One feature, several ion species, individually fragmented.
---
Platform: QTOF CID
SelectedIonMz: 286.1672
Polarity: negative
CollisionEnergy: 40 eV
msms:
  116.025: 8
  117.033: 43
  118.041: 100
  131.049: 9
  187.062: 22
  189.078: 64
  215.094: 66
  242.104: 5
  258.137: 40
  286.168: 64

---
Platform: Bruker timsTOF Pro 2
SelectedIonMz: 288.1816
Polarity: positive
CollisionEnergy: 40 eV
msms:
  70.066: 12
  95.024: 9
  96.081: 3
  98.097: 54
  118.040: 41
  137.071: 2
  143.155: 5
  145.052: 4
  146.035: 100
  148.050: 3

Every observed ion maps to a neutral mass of 287.1745 from 286.1672 as [M-H]-; 287.1743 from 288.1816 as [M+H]+.
1. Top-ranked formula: C15H21N5O
2. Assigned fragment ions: from the [M-H]- precursor, 258.137 C13H16N5O-; 215.094 C11H11N4O-; 189.078 C9H9N4O-; 187.062 C9H7N4O-; 118.041 C6H4N3-
3. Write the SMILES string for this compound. CCN1CCC(N(CC)C(=O)c2cncc3nc[nH]c23)C1
4. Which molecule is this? N-ethyl-N-(1-ethylpyrrolidin-3-yl)-1H-imidazo[4,5-c]pyridine-7-carboxamide
